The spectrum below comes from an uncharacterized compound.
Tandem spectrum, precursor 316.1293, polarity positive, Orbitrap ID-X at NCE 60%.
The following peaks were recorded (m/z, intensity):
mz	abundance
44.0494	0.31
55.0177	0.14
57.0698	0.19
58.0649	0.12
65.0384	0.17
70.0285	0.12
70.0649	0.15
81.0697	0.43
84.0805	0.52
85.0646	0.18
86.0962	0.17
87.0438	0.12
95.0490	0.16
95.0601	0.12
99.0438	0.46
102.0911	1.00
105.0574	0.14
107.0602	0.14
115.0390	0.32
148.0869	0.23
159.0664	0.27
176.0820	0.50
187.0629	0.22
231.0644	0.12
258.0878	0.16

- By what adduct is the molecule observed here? [M+H-H2O]+
- Mass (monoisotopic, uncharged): 333.1325
- Precursor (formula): C16H18N3O4+
- Determine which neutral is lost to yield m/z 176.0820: C7H8O3
- Any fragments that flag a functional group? 57.0698 = butyl cation
- Formula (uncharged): C16H19N3O5
- Compound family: Pyrimidines and pyrimidine derivatives
- Structure, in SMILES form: COC1=Cc2c(nc3n(c2=O)C(C)C(=O)NC3(O)C(C)C)OC=C1
